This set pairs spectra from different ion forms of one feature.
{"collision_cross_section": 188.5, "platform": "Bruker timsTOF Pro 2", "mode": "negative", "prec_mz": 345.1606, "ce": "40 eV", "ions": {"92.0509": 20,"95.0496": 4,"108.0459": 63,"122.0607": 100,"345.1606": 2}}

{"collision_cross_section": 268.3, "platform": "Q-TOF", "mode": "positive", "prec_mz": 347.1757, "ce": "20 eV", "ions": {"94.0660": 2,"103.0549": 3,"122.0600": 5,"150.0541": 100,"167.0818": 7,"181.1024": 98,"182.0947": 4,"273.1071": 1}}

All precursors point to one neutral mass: 346.1679 from 345.1606 as [M-H]-, 346.1684 from 347.1757 as [M+H]+.
- Assigned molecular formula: C22H22N2O2
- Which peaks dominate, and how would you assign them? from the [M-H]- precursor, 122.0607 C7H8NO-, 108.0459 C6H6NO-, 92.0509 C6H6N-
- Propose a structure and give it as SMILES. Cc1ccn(CC(=O)NC(C)(c2ccccc2)c2ccccc2)c(=O)c1
- Chemical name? N-(1,1-diphenylethyl)-2-(4-methyl-2-oxo-1,2-dihydropyridin-1-yl)acetamide
